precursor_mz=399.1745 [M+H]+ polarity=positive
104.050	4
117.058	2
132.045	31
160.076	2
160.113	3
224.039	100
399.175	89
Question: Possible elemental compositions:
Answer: C22H26N2O3S (+2.0 ppm), C20H28FO5P (+3.5 ppm), C19H27F5OS (-7.7 ppm), C14H24F6N2O4 (+8.0 ppm); 117 CHNOPSFCl formulas within 10 ppm
Question: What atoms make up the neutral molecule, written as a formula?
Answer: C22H26N2O3S
Question: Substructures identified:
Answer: amide; aniline nitrogen; sulfonamide; benzene ring
Question: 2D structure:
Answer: CC(C)(C)C1CN(C(=O)c2ccc(N3CCCS3(=O)=O)cc2)c2ccccc21
Question: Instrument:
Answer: Bruker timsTOF Pro 2
Question: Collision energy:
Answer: stepped 20/40/60 eV
Question: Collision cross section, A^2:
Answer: 199.2
